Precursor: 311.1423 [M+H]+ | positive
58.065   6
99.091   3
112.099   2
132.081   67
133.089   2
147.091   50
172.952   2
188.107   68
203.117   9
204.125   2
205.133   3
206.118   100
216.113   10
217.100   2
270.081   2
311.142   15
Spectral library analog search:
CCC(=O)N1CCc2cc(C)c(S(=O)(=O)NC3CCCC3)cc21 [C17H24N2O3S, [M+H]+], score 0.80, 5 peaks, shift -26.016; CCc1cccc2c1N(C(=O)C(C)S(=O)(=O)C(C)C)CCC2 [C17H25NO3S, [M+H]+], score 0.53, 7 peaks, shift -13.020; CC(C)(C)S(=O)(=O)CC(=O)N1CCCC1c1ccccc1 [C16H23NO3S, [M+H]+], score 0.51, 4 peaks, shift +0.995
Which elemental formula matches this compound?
C15H22N2O3S
Putative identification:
5-METHYL-1-PROPANOYL-N-PROPYL-2,3-DIHYDRO-1H-INDOLE-6-SULFONAMIDE
Give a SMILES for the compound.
CCCNS(=O)(=O)c1cc2c(cc1C)CCN2C(=O)CC
Instrument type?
Orbitrap ID-X
CE:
30% (normalized)
